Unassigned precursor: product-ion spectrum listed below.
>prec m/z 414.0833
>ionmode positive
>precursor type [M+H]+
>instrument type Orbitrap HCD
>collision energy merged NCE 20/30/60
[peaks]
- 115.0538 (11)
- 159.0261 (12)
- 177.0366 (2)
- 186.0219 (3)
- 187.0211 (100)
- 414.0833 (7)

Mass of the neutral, [M+H]+ basis: 414.0833 - 1.0073 = 413.0760 Da
Mass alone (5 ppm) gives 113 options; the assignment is C21H19NO4S2, error +1.1 ppm, RDBE 13.
Sub-formulas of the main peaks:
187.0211 C11H7OS+, loss of C10H13NO3S
159.0261 C10H7S+, loss of C11H13NO4S
Portions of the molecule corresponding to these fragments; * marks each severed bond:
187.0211 *C(=O)c1ccc(-c2cccs2)cc1
159.0261 *c1ccc(-c2cccs2)cc1
In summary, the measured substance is c1(OC)ccc(S(=O)(=O)C2CN(C(=O)c3ccc(-c4cccs4)cc3)C2)cc1, of composition C21H19NO4S2.
